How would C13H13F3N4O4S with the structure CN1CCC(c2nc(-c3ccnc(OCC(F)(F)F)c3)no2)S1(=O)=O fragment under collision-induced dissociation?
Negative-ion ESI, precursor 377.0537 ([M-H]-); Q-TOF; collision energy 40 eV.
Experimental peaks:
[111.0569 8 (C5H7N2O-) / 147.0215 8 / 176.0299 5 / 179.0242 6 / 182.0349 7 (C10H4N3O-) / 186.0308 24 (C9H4N3O2-) / 187.0385 30 / 200.0467 15 (C10H6N3O2-) / 230.0371 100 (C11H5FN3O2-) / 250.0436 20 (C11H6F2N3O2-) / 270.0496 58 (C11H7F3N3O2-) / 377.0506 5 (C13H12F3N4O4S-)]
Ion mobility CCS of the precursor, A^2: 186.5
